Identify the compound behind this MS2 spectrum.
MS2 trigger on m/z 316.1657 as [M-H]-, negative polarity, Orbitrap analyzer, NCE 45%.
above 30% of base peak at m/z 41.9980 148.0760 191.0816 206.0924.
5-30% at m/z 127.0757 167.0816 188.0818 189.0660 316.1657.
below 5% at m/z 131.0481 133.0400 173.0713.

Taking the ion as [M-H]-, the neutral mass is 316.1657 + 1.0073 = 317.1730 Da.
Neutral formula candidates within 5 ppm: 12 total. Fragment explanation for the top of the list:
C11H24N7O2P +0.2 ppm, 94%
C10H20FN9O2 +1.8 ppm, 94%
C17H23N3O3 -3.0 ppm, 100%
C8H25FN7O3P -3.4 ppm, 94%
Best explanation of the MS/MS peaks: C17H23N3O3 (-3.0 ppm, RDBE 8).
Taking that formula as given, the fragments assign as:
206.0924 C10H12N3O2-, loss of C7H10O
191.0816 C10H11N2O2-, loss of C7H11NO
189.0660 C10H9N2O2-, loss of C7H13NO
188.0818 C10H10N3O-, loss of C7H12O2
173.0713 C10H9N2O-, loss of C7H13NO2
167.0816 C8H11N2O2-, loss of C9H11NO
148.0760 C9H10NO-, loss of C8H12N2O2
133.0400 C7H5N2O-, loss of C10H17NO2
41.9980 CNO-, loss of C16H22N2O2; cyanate
Possible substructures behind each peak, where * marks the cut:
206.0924 *NNC(=O)c1ccc(NC(=O)CC)cc1
191.0816 *NC(=O)c1ccc(NC(=O)CC)cc1
189.0660 *NC(=O)c1ccc(NC(=O)CC)cc1
167.0816 *C(=O)NNC(=O)C1CCCCC1
All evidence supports C17H23N3O3 with the connectivity CCC(=O)Nc1ccc(C(=O)NNC(=O)C2CCCCC2)cc1.
